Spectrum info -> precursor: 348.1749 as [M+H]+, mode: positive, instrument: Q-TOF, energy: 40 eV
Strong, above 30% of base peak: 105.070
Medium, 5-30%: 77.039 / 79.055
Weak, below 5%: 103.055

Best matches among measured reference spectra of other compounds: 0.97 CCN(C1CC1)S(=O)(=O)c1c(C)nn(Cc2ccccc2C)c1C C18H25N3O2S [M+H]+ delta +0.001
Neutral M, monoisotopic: 347.1667
Formula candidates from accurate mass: C18H22F5N (+1.1 ppm), C15H23F6NO (-2.2 ppm), C18H25N3O2S (+2.5 ppm), C20H26ClNO2 (+7.0 ppm); 50 CHNOPSFCl formulas within 10 ppm
Molecular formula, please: C18H25N3O2S
Ring/double-bond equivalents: 8
Substructure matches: sulfonamide; benzene ring; pyrazole
Tentative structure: CCN(C1CC1)S(=O)(=O)c1c(C)nn(Cc2cccc(C)c2)c1C
Common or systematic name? N-cyclopropyl-N-ethyl-3,5-dimethyl-1-[(3-methylphenyl)methyl]-1H-pyrazole-4-sulfonamide
